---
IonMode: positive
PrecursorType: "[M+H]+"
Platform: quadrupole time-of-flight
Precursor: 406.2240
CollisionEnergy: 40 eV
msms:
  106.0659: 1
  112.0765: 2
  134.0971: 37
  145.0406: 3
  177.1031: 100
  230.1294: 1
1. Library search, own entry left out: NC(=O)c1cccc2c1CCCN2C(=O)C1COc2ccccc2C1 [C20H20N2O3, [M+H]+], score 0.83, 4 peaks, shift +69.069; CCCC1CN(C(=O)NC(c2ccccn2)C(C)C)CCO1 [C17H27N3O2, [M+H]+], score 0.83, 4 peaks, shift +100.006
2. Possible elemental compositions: C23H27N5O2 (+0.6 ppm), C17H33Cl2N7 (-1.8 ppm), C13H34ClFN7O2P (-4.2 ppm), C20H37ClNO3P (-8.0 ppm); 66 CHNOPSFCl formulas within 10 ppm
3. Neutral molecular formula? C23H27N5O2
4. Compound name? N-[3-(6-methylpyridin-2-yl)propyl]-4-(3-phenyl-1,2,4-oxadiazol-5-yl)piperidine-1-carboxamide
5. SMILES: Cc1cccc(CCCNC(=O)N2CCC(c3nc(-c4ccccc4)no3)CC2)n1
